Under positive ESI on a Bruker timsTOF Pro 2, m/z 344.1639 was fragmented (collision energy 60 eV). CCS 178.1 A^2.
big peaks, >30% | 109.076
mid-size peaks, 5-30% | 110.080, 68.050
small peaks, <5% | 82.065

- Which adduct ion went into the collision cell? [M+H]+
- Proposed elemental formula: C18H22ClN5
- What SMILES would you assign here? c1(-n2ncc(NCc3cn(C)nc3C)c2C(C)C)ccccc1Cl
